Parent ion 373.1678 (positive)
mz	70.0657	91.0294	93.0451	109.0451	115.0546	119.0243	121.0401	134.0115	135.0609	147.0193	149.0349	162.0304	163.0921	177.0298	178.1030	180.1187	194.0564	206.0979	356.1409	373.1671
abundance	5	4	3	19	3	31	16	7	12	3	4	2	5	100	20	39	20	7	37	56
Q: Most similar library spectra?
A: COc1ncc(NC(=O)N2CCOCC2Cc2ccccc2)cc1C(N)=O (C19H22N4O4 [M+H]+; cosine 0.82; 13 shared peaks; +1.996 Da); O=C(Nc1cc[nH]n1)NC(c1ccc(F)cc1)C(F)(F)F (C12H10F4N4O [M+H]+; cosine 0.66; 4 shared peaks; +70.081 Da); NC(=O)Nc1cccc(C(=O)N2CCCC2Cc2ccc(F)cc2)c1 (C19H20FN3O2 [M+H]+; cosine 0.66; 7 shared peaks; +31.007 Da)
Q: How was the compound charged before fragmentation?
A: [M+H]+
Q: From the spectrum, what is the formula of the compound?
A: C19H21FN4O3
Q: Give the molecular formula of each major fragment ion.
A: 356.1409 C19H19FN3O3+, 180.1187 C11H15FN+, 178.1030 C11H13FN+, 177.0298 C8H5N2O3+, 119.0243 C6H3N2O+
Q: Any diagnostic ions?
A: 109.0451 = fluorobenzyl
Q: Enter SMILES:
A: COc1ncc(NC(=O)N2CCCC2Cc2cccc(F)c2)cc1C(N)=O
Q: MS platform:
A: Bruker timsTOF Pro 2
Q: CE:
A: stepped 20/40/60 eV
Q: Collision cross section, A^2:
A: 186.6
